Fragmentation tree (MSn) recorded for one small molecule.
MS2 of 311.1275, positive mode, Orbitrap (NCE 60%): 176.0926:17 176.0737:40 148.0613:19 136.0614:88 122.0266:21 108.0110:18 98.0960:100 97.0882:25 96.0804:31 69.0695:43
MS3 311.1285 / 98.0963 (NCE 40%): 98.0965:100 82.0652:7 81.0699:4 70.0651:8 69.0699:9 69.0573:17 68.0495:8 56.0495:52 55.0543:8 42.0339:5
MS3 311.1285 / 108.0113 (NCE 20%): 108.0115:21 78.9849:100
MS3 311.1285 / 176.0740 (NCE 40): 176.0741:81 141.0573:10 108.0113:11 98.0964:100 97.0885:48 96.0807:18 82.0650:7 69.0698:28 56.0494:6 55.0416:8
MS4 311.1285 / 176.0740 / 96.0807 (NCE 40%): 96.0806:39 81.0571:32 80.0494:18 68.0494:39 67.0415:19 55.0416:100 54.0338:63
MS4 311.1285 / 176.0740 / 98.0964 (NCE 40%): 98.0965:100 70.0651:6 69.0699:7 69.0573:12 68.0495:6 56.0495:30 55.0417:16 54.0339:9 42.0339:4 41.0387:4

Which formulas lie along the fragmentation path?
C12H19N6O2S+, minus C6H7N5O2S gives C6H12N+
C12H19N6O2S+, minus C10H13N5 gives C2H6NO2S+
C12H19N6O2S+, minus C5H5N5 gives C7H14NO2S+, minus CH4O2S gives C6H10N+
C12H19N6O2S+, minus C5H5N5 gives C7H14NO2S+, minus CH2O2S gives C6H12N+
Question: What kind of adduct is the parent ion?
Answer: [M+H]+
Question: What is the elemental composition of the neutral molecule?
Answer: C12H18N6O2S
Question: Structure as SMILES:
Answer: CS(=O)(=O)N1CCC(CNc2ncnc3[nH]ncc23)CC1
